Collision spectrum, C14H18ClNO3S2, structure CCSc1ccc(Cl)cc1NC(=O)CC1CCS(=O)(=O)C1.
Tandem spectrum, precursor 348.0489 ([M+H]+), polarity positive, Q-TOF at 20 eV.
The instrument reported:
s, over 30%: 161.027 [C6H9O3S+] | m, 5 to 30%: 133.032 [C5H9O2S+],188.031 [C8H11ClNS+],348.050 [C14H19ClNO3S2+]
